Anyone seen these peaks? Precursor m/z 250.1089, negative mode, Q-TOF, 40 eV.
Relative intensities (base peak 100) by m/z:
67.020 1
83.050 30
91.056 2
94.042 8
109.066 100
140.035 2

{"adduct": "[M-H]-", "neutral_mass": "251.1158", "precursor_ion": "C13H16NO4-", "fragments": "109.066 C7H9O-; 94.042 C6H6O-; 83.050 C5H7O-", "formula": "C13H17NO4", "rdbe": "6", "groups": "carboxylic acid; amide; furan", "smiles": "CC(C)c1ccoc1C(=O)NC1CC(C(=O)O)C1"}
